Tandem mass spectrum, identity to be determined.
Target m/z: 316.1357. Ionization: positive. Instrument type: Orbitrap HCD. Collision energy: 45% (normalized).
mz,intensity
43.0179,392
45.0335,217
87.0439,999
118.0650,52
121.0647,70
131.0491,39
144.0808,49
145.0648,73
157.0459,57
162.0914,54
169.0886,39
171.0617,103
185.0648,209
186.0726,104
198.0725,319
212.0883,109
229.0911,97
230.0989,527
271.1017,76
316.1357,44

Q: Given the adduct [M+H]+, what is the neutral mass? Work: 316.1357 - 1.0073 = 315.1284 Da.
Q: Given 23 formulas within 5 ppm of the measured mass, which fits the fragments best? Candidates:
C15H19F2NO4 +0.7 ppm, 99%
C10H25N3O4S2 -0.7 ppm, 91%
C9H21N3O9 +2.0 ppm, 90%
C10H17N7O5 -2.2 ppm, 83%
C9H20F2N5O3P +3.9 ppm, 87%
With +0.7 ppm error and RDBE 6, C15H19F2NO4 fits the fragments better than the alternatives.
Annotated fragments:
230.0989 C11H14F2NO2+, loss of C4H6O2
212.0883 C11H12F2NO+, loss of C4H8O3
198.0725 C10H10F2NO+, loss of C5H10O3
185.0648 C9H9F2NO+, loss of C6H11O3
87.0439 C4H7O2+, loss of C11H13F2NO2
45.0335 C2H5O+, loss of C13H15F2NO3
43.0179 C2H3O+, loss of C13H17F2NO3
Substructure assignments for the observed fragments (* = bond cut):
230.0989 *N1CCOC(c2ccc(OC(F)F)cc2)C1
87.0439 *CCCC(=O)O
Output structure O=C(O)CCCN1CCOC(c2ccc(OC(F)F)cc2)C1, formula C15H19F2NO4.
